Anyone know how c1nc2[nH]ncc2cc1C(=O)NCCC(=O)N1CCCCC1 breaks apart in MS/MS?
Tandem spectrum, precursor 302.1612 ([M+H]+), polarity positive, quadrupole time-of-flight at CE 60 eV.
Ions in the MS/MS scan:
{"ions": [[84.082,22,"C5H10N+"],[86.097,150,"C5H12N+"],[91.029,191],[118.040,982,"C6H4N3+"],[119.038,37],[140.108,52,"C8H14NO+"],[146.035,1000,"C7H4N3O+"],[175.062,40,"C8H7N4O+"]]}
CCS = 176.4
